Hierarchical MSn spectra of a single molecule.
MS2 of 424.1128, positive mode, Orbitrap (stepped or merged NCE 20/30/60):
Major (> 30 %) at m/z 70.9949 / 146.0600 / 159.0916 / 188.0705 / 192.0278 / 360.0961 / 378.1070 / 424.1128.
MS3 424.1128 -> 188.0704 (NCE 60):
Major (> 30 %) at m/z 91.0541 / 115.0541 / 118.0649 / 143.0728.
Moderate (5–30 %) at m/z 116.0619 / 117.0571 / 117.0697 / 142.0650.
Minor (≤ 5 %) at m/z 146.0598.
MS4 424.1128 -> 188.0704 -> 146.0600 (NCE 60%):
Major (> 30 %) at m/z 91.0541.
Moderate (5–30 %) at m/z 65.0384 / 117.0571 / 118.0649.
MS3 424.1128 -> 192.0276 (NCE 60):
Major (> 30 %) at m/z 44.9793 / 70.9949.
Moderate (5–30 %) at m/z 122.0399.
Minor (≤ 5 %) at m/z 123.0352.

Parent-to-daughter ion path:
C22H19FN3O3S+ -(C11H9FN2OS)-> C11H10NO2+ -(C2H2O)-> C9H8NO+
C22H19FN3O3S+ -(C12H12N2O3)-> C10H7FNS+
{"adduct": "[M+H]+", "formula": "C22H18FN3O3S", "smiles": "O=C(Cc1csc(-c2ccc(F)cc2)n1)NC(Cc1c[nH]c2ccccc12)C(=O)O"}
